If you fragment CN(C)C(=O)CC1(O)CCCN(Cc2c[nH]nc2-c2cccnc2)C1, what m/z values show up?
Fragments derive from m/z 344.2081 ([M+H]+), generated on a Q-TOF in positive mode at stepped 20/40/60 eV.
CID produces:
>30%:
96.0810 158.0719 169.1343 187.1449 344.2087
5-30%:
103.0544 118.0530 124.0761 130.0655 131.0617 140.1076 326.1976
CCS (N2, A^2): 178.0
